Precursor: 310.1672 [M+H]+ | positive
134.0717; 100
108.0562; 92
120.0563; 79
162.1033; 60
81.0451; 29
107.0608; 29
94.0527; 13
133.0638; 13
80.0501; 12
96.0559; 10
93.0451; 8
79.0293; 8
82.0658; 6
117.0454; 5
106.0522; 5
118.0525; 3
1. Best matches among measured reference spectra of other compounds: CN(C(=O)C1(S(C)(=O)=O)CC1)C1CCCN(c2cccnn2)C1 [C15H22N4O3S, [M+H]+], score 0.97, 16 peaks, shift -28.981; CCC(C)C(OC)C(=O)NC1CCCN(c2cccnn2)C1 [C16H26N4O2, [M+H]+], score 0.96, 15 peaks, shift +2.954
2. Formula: C17H19N5O
3. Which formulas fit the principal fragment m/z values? 162.1033 C9H12N3+; 134.0717 C7H8N3+; 120.0563 C6H6N3+; 108.0562 C5H6N3+; 81.0451 C4H5N2+
4. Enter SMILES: CN(c1nc2ccccc2o1)C1CCCN(c2cccnn2)C1
5. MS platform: Bruker timsTOF Pro 2
6. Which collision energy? 60 eV
7. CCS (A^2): 166.6
